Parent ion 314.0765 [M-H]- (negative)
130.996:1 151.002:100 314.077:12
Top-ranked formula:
C16H14FN3OS
Which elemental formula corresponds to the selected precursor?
C16H13FN3OS-
Functional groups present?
amide, benzene ring, thiophene, imidazole, aryl fluoride
Compound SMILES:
O=C(NC1CCc2nccn2C1)c1cc2c(F)cccc2s1
Name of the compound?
4-fluoro-N-{5H,6H,7H,8H-imidazo[1,2-a]pyridin-6-yl}-1-benzothiophene-2-carboxamide
MS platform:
Bruker timsTOF Pro 2
Which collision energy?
stepped 20/40/60 eV
CCS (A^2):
186.1
